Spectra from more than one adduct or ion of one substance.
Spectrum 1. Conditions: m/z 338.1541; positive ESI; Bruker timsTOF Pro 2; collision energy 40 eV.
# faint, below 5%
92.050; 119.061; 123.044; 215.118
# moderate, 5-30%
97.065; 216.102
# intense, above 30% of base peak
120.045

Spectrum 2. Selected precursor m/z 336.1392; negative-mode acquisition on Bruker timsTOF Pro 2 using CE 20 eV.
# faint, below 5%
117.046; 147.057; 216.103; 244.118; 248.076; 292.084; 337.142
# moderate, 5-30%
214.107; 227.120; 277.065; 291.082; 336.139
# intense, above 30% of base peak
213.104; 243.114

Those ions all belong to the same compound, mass 337.1468 from 338.1541 as [M+H]+; 337.1465 from 336.1392 as [M-H]-.
- Proposed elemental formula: C16H23N3O3S
- Which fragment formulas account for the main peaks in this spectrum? from the [M+H]+ precursor, 216.102 C13H14NO2+; 120.045 C7H6NO+; 97.065 C6H9O+; 92.050 C6H6N+
- SMILES: CN(C)S(C)(=O)=NC(=O)c1ccc(NC(=O)C2CC2(C)C)cc1
